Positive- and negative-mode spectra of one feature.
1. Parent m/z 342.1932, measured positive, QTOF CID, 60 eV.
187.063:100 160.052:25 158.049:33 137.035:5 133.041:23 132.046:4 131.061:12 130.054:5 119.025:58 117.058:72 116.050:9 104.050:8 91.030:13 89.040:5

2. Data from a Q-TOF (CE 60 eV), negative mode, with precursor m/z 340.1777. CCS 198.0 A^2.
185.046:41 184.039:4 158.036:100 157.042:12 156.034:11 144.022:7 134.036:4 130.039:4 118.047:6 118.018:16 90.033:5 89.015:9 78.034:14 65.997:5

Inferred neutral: 341.1859 from 342.1932 as [M+H]+; 341.1850 from 340.1777 as [M-H]-
Question: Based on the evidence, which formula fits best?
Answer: C18H23N5O2
Question: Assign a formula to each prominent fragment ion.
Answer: from the [M+H]+ precursor, 187.063 C9H7N4O+; 160.052 C8H6N3O+; 133.041 C7H5N2O+; 119.025 C6H3N2O+; 117.058 C8H7N+
Question: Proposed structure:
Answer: C1CC2(CCCN(C(=O)Nc3ccc(-n4cccn4)nc3)C2)CCO1
Question: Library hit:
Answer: N-[6-(1H-pyrazol-1-yl)pyridin-3-yl]-9-oxa-2-azaspiro[5.5]undecane-2-carboxamide
